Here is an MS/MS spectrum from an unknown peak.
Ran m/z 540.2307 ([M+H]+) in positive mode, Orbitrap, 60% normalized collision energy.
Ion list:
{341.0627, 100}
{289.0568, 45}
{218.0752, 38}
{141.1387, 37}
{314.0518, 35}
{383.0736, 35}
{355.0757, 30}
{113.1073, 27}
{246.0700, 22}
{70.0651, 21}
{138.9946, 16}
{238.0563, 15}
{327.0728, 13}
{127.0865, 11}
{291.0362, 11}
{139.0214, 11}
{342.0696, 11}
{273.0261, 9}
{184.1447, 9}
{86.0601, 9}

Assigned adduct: [M+H]+. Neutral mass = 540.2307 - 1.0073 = 539.2234 Da.
Considering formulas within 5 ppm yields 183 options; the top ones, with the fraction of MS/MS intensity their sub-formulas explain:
C27H34ClN7OS 0.0 ppm, 90%
C24H37N5O5S2 -0.3 ppm, 82%
C26H34N7O2PS +0.4 ppm, 83%
C22H31F2N9O3S -0.8 ppm, 85%
Result: C27H34ClN7OS explains the most MS/MS signal at 0.0 ppm, RDBE 14.
How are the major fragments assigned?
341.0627 C17H14ClN4S+, loss of C10H21N3O
314.0518 C16H13ClN3S+, loss of C11H22N4O
289.0568 C15H14ClN2S+, loss of C12H21N5O
218.0752 C11H12N3S+, loss of C16H23ClN4O
141.1387 C8H17N2+, loss of C19H18ClN5OS
Explained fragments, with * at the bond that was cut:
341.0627 *C1N=C(c2ccc(Cl)cc2)c2c(sc(C)c2C)-n2c(C)nnc21
141.1387 *CCCN1CCN(C)CC1
Assigned: JQ-35, (S)- / C27H34ClN7OS / Cc1sc2c(c1C)C(c1ccc(Cl)cc1)=NC(CC(=O)NCCCN1CCN(C)CC1)c1nnc(C)n1-2
